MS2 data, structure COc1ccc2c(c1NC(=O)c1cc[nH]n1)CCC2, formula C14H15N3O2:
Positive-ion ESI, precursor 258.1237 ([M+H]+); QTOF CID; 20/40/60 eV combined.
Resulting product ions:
91.055	2	C7H7+
95.025	100	C4H3N2O+
104.062	2	C8H8+
115.055	4	C9H7+
149.084	10	C9H11NO+
164.108	24	C10H14NO+
225.090	2	C13H11N3O+
240.114	44	C14H14N3O+
258.125	21	C14H16N3O2+
